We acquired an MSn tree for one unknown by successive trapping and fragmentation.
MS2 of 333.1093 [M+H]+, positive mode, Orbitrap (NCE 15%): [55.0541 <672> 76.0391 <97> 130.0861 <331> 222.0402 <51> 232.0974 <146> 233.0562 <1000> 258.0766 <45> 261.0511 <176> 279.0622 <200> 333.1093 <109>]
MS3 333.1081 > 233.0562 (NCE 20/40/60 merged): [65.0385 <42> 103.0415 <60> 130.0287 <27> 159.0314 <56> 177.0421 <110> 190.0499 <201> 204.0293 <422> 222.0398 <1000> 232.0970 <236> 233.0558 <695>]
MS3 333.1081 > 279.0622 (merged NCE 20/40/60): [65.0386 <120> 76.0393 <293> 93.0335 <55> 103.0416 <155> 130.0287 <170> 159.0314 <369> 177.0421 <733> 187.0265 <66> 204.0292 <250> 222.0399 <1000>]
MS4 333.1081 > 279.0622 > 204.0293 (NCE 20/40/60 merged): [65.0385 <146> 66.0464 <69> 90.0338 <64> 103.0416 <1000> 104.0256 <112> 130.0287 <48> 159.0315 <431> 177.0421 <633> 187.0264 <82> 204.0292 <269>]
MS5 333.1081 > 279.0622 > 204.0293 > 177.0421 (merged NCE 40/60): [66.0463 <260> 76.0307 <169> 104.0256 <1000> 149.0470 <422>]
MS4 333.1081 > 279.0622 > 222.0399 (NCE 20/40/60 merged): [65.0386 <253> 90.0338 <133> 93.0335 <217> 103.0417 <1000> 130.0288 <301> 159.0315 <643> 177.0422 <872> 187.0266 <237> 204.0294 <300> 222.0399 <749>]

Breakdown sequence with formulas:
C16H17N2O6+ -(C5H8O2)-> C11H9N2O4+
C16H17N2O6+ -(C4H6)-> C12H11N2O6+ -(C2H5NO2)-> C10H6NO4+
C16H17N2O6+ -(C4H6)-> C12H11N2O6+ -(C2H3NO)-> C10H8NO5+
- So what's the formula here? C16H16N2O6
- What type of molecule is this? Amino acids, peptides, and analogues
- Common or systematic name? Desidustat
- What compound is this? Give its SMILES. O=C(O)CNC(=O)c1c(O)c2ccccc2n(OCC2CC2)c1=O
